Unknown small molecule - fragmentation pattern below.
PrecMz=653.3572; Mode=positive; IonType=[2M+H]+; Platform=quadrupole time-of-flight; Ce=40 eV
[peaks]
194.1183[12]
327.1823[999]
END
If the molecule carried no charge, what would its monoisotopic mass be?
326.1743
Identify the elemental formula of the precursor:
C36H45N8O4+
What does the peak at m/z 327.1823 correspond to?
C18H23N4O2+
What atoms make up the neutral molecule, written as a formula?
C18H22N4O2
Substructure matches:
amide, benzene ring
Structural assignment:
CCc1nnc2n1CCN(C(=O)COc1ccc3c(c1)CCC3)C2
